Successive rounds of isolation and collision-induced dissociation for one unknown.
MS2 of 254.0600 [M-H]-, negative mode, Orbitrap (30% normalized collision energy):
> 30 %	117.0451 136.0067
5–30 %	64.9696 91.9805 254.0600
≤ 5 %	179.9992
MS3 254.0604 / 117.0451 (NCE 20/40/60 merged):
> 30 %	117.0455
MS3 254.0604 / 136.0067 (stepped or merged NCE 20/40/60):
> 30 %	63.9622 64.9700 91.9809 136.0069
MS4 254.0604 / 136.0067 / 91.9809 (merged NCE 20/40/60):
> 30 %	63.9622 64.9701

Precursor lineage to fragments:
C10H12N3O3S-, minus C3H7NO3S gives C7H5N2-
C10H12N3O3S-, minus C7H6N2 gives C3H6NO3S-, minus C2H4O gives CH2NO2S-
Q: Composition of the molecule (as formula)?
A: C10H13N3O3S
Q: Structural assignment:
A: CC(O)CNS(=O)(=O)c1c[nH]c2ncccc12
